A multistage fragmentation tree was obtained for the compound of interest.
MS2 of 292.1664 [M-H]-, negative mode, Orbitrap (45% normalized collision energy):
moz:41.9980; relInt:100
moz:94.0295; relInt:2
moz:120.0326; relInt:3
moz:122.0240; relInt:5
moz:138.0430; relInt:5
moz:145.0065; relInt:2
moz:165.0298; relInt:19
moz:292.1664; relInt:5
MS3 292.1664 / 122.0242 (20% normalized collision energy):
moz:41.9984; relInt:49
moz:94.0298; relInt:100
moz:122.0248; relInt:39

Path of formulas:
C15H22N3O3-, minus C9H18N2O gives C6H4NO2-
{"formula": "C15H23N3O3", "smiles": "C1CC(C)CN(C(=O)Cc2c(C)[nH]c(=O)[nH]c2=O)C(C)C1"}
